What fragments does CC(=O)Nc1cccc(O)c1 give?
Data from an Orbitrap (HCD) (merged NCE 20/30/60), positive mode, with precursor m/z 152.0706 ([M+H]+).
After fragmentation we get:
mass	110.0596	65.0382	152.0704	111.0436	43.0176	92.0490	93.0331	82.0648
intensity	100	38	33	14	9	9	5	3
